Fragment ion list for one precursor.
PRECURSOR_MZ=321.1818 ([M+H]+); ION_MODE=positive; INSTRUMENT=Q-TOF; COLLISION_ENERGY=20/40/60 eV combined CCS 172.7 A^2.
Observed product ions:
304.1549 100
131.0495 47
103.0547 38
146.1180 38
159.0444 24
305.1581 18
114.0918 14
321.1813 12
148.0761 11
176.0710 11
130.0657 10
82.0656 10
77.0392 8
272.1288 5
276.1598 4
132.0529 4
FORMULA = C17H24N2O4
SMILES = COCC1CC(OC)CN1C(=O)CCc1ccccc1C(N)=O
